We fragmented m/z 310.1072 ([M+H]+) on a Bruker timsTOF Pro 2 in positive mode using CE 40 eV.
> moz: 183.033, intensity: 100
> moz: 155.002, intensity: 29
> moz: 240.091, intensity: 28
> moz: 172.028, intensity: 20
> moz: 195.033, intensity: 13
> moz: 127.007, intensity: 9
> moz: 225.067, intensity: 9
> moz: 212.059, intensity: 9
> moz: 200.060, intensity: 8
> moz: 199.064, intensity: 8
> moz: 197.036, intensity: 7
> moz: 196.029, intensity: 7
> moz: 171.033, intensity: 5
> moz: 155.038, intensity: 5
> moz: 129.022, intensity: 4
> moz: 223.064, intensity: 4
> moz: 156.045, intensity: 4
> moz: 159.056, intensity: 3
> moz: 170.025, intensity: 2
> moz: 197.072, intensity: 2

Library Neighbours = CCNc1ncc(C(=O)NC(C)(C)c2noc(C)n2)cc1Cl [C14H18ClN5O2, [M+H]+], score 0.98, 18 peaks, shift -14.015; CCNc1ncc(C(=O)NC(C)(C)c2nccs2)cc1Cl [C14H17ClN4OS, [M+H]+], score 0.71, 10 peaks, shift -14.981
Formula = C13H16ClN5O2
Fragments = 240.091 C11H15ClN3O+, 195.033 C9H8ClN2O+, 183.033 C8H8ClN2O+, 172.028 C6H7ClN3O+, 155.002 C6H4ClN2O+
Rdbe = 8
Name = 5-chloro-6-(ethylamino)-N-[2-(1,2,4-oxadiazol-3-yl)propan-2-yl]pyridine-3-carboxamide
Smiles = CCNc1ncc(C(=O)NC(C)(C)c2ncon2)cc1Cl
